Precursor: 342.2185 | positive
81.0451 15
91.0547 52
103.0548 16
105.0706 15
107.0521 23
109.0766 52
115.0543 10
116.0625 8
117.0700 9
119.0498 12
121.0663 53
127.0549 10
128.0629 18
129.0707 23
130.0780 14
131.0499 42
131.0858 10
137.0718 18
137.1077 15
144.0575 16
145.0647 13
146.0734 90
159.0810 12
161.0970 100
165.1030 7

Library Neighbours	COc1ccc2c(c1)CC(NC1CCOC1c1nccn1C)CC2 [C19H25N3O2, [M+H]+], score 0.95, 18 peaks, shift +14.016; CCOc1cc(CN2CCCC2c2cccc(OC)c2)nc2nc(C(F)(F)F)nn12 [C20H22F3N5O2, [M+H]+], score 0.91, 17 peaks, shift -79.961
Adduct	[M+H]+
Formula	C20H27N3O2
Fragments	161.0970 C11H13O+; 146.0734 C8H8N3+; 121.0663 C8H9O+; 109.0766 C6H9N2+; 91.0547 C7H7+
Groups	methoxy, secondary amine, benzene ring, imidazole
Smiles	CCn1ccnc1C1OCCC1NC1CCc2ccc(OC)cc2C1
Instrument	Bruker timsTOF Pro 2
Collision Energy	60 eV
Ccs	179.4
